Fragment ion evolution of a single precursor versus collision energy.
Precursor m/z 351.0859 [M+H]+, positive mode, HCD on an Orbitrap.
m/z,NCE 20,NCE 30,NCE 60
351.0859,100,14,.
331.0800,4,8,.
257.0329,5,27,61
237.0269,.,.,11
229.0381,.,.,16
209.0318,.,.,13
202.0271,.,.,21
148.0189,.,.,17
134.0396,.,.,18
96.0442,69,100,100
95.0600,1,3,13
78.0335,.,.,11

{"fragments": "257.0329 C11H5F4N2O+; 237.0269 C11H4F3N2O+; 229.0381 C10H5F4N2+; 209.0318 C10H4F3N2+; 95.0600 C5H7N2+; 78.0335 C5H4N+", "formula": "C16H10F4N4O", "smiles": "O=C(Nc1ccncc1)c1cnn(-c2ccccc2F)c1C(F)(F)F"}
